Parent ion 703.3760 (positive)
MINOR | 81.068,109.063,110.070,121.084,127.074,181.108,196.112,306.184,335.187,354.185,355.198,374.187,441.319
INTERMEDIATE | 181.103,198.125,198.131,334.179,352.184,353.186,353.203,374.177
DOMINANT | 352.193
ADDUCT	[2M+H]+
NEUTRAL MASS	351.1834
FORMULA	C22H25NO3
PRECURSOR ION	C44H51N2O6+
FRAGMENTS	334.179 C22H24NO2+, 109.063 C7H9O+
SMILES	O=C(O)C1CCC(C(=O)NCC(c2ccccc2)c2ccccc2)CC1
INSTRUMENT	Bruker timsTOF Pro 2
COLLISION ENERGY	40 eV
CCS	282.8
